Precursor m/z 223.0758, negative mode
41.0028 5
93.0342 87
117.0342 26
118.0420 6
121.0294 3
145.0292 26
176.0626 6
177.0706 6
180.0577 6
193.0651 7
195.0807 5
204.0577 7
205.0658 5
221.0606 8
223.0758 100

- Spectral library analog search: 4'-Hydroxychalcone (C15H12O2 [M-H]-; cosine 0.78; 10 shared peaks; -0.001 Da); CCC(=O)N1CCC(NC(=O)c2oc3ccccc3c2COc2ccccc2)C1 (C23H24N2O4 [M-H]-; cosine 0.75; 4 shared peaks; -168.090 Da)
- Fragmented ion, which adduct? [M-H]-
- Exact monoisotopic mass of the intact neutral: 224.0837
- Neutral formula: C15H12O2
- MS2 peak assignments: 177.0706 C14H9-; 145.0292 C9H5O2-; 118.0420 C8H6O-; 117.0342 C8H5O-; 93.0342 C6H5O-
- Detected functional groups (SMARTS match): ketone; phenol; benzene ring
- Chemical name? 4-Hydroxychalcone
- Enter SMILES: O=C(C=Cc1ccc(O)cc1)c1ccccc1
- MS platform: Orbitrap ID-X
- Collision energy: 45% (normalized)
